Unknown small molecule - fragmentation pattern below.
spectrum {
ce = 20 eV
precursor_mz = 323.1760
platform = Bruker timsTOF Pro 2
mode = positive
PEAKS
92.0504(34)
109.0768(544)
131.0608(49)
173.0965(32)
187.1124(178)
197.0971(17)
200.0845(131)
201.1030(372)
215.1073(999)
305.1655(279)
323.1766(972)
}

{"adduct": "[M+H]+", "formula": "C20H22N2O2", "smiles": "Cc1cc2c(cc1C)C1(CCO2)CC1C(=O)NCc1ccccn1"}
